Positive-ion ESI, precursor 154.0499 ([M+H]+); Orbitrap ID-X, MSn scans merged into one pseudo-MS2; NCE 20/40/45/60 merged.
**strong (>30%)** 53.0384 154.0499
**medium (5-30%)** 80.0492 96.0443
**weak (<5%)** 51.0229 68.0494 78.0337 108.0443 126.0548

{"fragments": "108.0443 C6H6NO+, 96.0443 C5H6NO+, 80.0492 C5H6N+", "formula": "C7H7NO3", "smiles": "O=C(O)c1coc(C2CC2)n1"}
